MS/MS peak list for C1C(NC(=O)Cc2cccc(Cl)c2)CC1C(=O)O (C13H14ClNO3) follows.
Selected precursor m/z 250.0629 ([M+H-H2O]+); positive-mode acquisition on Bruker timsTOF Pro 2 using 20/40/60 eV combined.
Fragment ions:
| mz | height |
| :-: | :-: |
| 71.050 | 9 |
| 77.041 | 5 |
| 89.040 | 18 |
| 98.060 | 96 |
| 125.016 | 100 |
| 131.073 | 7 |
| 250.062 | 10 |
CCS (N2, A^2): 156.9
